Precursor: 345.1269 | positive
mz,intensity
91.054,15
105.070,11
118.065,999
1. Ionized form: [M+H]+
2. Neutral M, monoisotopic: 344.1195
3. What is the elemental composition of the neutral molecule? C18H20N2O3S
4. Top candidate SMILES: CNC(=O)C1Cc2ccccc2N1S(=O)(=O)c1ccc(C)cc1C
5. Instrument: Orbitrap ID-X
6. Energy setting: NCE 60
